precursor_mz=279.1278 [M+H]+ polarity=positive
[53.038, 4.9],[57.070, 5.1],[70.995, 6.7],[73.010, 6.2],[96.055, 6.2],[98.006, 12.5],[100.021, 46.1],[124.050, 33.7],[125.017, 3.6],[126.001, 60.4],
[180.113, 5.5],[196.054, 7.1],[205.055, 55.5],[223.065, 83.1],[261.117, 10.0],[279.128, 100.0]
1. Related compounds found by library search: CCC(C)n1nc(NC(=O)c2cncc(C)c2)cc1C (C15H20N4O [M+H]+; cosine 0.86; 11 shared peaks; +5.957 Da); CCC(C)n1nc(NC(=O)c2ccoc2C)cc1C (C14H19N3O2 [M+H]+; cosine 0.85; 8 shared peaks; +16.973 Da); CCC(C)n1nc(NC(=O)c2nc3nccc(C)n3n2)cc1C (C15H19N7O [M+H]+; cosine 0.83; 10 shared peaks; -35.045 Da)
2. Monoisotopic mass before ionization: 278.1201
3. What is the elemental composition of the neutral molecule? C13H18N4OS
4. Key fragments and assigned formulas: 261.117 C13H17N4S+, 223.065 C9H11N4OS+, 205.055 C9H9N4S+, 126.001 C5H4NOS+, 124.050 C5H6N3O+, 100.021 C4H6NS+, 98.006 C4H4NS+, 96.055 C4H6N3+
5. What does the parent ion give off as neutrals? H2O (water) to 261.117
6. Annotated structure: CCC(C)n1nc(NC(=O)c2scnc2C)cc1C
7. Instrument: Orbitrap ID-X
8. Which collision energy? stepped or merged NCE 20/30/60
